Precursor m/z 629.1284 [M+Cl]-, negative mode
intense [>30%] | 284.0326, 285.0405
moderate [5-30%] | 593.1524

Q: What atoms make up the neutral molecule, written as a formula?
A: C27H30O15
Q: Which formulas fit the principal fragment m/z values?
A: 593.1524 C27H29O15-, 285.0405 C15H9O6-, 284.0326 C15H8O6-
Q: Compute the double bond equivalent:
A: 13
Q: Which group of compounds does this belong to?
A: Phenylpropanoids and polyketides > Flavonoids > Flavonoid glycosides
Q: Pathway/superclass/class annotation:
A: Shikimates and Phenylpropanoids / Flavonoids
Q: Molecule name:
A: Lonicerin
Q: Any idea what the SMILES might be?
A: CC1OC(OC2C(Oc3cc(O)c4c(=O)cc(-c5ccc(O)c(O)c5)oc4c3)OC(CO)C(O)C2O)C(O)C(O)C1O
Q: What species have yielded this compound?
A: Cynara cardunculus, Mentha x piperita and others
Q: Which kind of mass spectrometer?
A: Orbitrap ID-X
Q: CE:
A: stepped or merged NCE 15/20/60
